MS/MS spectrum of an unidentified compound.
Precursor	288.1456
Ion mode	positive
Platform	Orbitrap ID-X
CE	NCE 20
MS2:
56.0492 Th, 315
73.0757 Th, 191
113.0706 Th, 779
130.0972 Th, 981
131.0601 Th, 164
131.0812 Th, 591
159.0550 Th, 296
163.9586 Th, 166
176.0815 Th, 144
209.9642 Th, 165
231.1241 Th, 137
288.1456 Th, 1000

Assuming [M+H]+, subtracting the adduct gives 288.1456 - 1.0073 = 287.1383 Da for the neutral.
Only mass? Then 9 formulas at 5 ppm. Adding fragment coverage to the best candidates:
C14H17N5O2 +0.3 ppm, 92%
C11H18FN5O3 -3.6 ppm, 76%
C9H17F4N5O +4.9 ppm, 61%
best_formula=C14H17N5O2 ppm_error=+0.3 rdbe=9
Which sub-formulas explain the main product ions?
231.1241 C12H15N4O+, loss of C2H3NO
176.0815 C9H10N3O+, loss of C5H8N2O
159.0550 C9H7N2O+, loss of C5H11N3O
131.0601 C8H7N2+, loss of C6H11N3O2
130.0972 C5H12N3O+, loss of C9H6N2O
113.0706 C5H9N2O+, loss of C9H9N3O
73.0757 C3H9N2+, loss of C11H9N3O2
56.0492 C3H6N+, loss of C11H12N4O2
Cleaved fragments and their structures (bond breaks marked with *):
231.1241 *NC1CN(C(=O)Cc2ccc3cn[nH]c3c2)C1
176.0815 *N(*)C(=O)Cc1ccc2cn[nH]c2c1
159.0550 *C(=O)Cc1ccc2cn[nH]c2c1
131.0601 *Cc1ccc2cn[nH]c2c1
So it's CNC(=O)NC1CN(C(=O)Cc2ccc3cn[nH]c3c2)C1, which fits C14H17N5O2.
